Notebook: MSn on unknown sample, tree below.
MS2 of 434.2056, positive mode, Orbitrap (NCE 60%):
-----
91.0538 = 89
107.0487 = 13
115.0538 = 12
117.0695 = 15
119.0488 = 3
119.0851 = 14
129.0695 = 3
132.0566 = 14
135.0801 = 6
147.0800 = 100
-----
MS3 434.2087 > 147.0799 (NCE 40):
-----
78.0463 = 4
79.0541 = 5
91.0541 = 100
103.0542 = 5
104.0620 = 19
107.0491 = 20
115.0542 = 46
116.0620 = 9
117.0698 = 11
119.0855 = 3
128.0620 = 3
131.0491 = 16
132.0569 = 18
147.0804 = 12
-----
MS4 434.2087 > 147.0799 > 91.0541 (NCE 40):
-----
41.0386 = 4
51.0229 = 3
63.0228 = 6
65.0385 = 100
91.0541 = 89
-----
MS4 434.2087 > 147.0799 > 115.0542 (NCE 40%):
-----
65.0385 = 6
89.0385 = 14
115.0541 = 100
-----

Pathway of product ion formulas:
C25H28N3O4+ -(C15H17N3O3)-> C10H11O+ -(C3H4O)-> C7H7+
C25H28N3O4+ -(C15H17N3O3)-> C10H11O+ -(CH4O)-> C9H7+
Which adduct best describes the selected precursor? [M+H]+. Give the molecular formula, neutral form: C25H27N3O4. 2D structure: O(C)c1cccc(-c2nc(C3CCCN(C(=O)C4(c5ccc(OC)cc5)CC4)C3)no2)c1. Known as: 3-[5-(3-METHOXYPHENYL)-1,2,4-OXADIAZOL-3-YL]-1-[1-(4-METHOXYPHENYL)CYCLOPROPANECARBONYL]PIPERIDINE.
